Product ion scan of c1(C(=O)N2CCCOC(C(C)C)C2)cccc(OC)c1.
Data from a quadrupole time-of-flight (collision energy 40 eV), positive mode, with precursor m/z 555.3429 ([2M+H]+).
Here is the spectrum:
big peaks (over 30%):
278.177 [C16H24NO3+], 135.044 [C8H7O2+]
mid-size peaks (5 to 30%):
107.047 [C7H7O+]
small peaks (up to 5%):
222.067
CCS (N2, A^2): 235.2
